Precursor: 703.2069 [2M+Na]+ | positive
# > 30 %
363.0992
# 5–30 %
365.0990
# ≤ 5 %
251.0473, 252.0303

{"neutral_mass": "340.1093", "formula": "C15H20N2O5S", "precursor_ion": "C30H40N4NaO10S2+", "rdbe": "7", "groups": "carboxylic acid, amide, sulfonamide, benzene ring", "name": "3-(2-benzenesulfonamidopropanamido)-3-cyclopropylpropanoic acid", "smiles": "C(C(=O)O)C(NC(=O)C(C)NS(=O)(=O)c1ccccc1)C1CC1", "instrument": "Bruker timsTOF Pro 2", "collision_energy": "stepped 20/40/60 eV", "ccs": "254.6"}
